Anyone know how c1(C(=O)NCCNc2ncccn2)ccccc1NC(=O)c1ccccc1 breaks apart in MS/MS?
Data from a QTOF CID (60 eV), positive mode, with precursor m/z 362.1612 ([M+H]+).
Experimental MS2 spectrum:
+++ (above 30% of base peak): m/z 77.039	105.034	122.072
++ (5-30%): m/z 80.049	90.034	95.061	146.024
+ (below 5%): m/z 79.029	96.056	224.071
CCS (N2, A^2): 180.1
